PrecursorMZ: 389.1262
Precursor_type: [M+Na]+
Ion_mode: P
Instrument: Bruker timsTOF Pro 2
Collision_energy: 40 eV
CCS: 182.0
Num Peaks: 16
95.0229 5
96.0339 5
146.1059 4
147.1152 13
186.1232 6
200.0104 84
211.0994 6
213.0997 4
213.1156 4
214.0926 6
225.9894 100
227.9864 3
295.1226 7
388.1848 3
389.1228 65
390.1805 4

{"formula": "C16H22N4O4S", "groups": "urea; benzene ring", "smiles": "Cc1cc(C)c(CCNC(=O)Nc2nc(CS(C)(=O)=O)no2)c(C)c1"}
